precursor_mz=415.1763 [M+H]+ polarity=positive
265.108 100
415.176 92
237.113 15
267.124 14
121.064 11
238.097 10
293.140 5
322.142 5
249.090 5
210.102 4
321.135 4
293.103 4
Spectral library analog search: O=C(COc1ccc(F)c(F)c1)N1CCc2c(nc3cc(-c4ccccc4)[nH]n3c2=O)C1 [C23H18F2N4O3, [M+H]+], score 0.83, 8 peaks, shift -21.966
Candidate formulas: C24H22N4O3 (-0.4 ppm), C9H23F5N10OS (-1.7 ppm), C11H21F3N10O4 (-2.2 ppm); 74 CHNOPSFCl formulas within 5 ppm
From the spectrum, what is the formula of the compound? C24H22N4O3
Any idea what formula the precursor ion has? C24H23N4O3+
Structure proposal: C1CN(C(=O)C(C)Oc2ccccc2)Cc2nc3cc(-c4ccccc4)[nH]n3c(=O)c21
MS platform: Orbitrap ID-X
CE: NCE 20/45/60 merged
